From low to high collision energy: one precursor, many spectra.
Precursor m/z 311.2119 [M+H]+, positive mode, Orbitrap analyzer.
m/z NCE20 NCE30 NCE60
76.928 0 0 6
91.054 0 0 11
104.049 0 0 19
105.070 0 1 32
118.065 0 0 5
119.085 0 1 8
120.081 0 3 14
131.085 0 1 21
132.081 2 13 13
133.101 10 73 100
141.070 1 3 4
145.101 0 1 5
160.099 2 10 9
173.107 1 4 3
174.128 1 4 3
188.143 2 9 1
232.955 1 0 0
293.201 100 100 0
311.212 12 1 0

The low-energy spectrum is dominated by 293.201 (C20H25N2+), the high-energy spectrum by 133.101 (C10H13+).
formula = C20H26N2O
name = 1-(2,4-DIMETHYLPHENYL)-2-(4-PHENYLPIPERAZIN-1-YL)ETHAN-1-OL
smiles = Cc1ccc(C(O)CN2CCN(c3ccccc3)CC2)c(C)c1
